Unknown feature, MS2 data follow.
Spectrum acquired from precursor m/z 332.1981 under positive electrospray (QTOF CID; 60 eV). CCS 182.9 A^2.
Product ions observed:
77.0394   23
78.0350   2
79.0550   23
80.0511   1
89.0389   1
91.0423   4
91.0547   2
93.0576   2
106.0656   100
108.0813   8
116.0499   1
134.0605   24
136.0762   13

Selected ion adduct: [M+H]+
Composition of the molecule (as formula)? C18H25N3O3
Translate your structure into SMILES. Cc1ccc(C(=O)N2CCC(C3OCCC3C(N)=O)CC2)c(C)n1
Compound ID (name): (2R,3S)-2-[1-(2,6-dimethylpyridine-3-carbonyl)piperidin-4-yl]oxolane-3-carboxamide
